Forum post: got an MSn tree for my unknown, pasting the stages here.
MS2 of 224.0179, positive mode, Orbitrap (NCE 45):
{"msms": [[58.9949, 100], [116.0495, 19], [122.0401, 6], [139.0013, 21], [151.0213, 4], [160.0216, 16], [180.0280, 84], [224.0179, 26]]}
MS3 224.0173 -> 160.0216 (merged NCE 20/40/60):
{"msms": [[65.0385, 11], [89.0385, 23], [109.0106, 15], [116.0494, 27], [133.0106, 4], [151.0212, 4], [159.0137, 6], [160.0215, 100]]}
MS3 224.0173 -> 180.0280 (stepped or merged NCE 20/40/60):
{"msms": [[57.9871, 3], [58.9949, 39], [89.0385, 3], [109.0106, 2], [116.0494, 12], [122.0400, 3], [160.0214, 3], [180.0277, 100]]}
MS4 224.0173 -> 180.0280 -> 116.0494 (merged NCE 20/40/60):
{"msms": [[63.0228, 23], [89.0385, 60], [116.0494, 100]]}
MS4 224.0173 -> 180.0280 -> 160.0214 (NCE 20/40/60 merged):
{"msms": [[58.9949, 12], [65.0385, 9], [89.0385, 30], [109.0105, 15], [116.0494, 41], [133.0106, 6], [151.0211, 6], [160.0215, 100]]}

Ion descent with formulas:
C10H7FNO2S+ -(CHFO2)-> C9H6NS+
C10H7FNO2S+ -(CO2)-> C9H7FNS+ -(FH)-> C9H6NS+
Adduct	[M+H]+
Formula	C10H6FNO2S
Smiles	O=C(O)c1cnc(-c2ccccc2F)s1
Name	2-(2-fluorophenyl)-1,3-thiazole-5-carboxylic acid
